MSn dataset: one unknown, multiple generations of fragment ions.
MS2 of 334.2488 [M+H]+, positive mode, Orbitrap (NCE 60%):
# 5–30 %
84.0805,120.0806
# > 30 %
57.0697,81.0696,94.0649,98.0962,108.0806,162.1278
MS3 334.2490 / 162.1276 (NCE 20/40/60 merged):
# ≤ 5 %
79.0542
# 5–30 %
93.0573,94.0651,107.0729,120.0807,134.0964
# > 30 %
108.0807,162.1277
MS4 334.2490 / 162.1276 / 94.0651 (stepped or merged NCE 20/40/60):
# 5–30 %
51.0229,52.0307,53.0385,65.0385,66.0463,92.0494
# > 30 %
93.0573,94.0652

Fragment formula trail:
C19H32N3O2+, minus C8H16N2O2 gives C11H16N+, minus C5H8 gives C6H8N+
Empirical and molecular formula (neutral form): C19H31N3O2
Any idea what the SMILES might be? Cn1cccc1C1CCCCCN1C(=O)CNC(=O)CC(C)(C)C
